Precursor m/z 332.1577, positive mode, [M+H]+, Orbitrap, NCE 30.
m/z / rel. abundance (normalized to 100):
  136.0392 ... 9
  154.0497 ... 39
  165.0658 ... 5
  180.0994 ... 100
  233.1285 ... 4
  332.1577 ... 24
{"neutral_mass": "331.1508", "precursor_ion": "C15H21F3N3O2+", "fragments": "233.1285 C13H17N2O2+, 180.0994 C8H13F3N+, 165.0658 C8H9N2O2+, 136.0392 C7H6NO2+", "formula": "C15H20F3N3O2", "rdbe": "6", "groups": "amide, tertiary amine, pyridine, piperidine, trifluoromethyl", "smiles": "Cn1cccc(C(=O)NCC2CCN(CC(F)(F)F)CC2)c1=O"}
